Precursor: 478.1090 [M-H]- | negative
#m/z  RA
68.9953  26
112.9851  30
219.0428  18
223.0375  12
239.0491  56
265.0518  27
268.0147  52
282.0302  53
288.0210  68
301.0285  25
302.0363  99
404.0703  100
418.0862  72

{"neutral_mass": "479.1160", "candidate_formulas": "C18H27Cl2N5O4S (+0.4 ppm), C24H19ClFN5O3 (+0.5 ppm), C15H28F6NO3PS2 (+2.2 ppm), C14H25ClF3N7O2S2 (+2.3 ppm), C13H27Cl2F4N5O3S (+3.1 ppm); 183 CHNOPSFCl formulas within 5 ppm", "formula": "C24H19ClFN5O3", "smiles": "N#Cc1ccc(Cn2nc(-c3cc(Cl)c(NCC(O)CO)nc3F)c3ccccc3c2=O)cc1", "name": "HBV-IN-4", "instrument": "Orbitrap ID-X", "collision_energy": "45% (normalized)"}
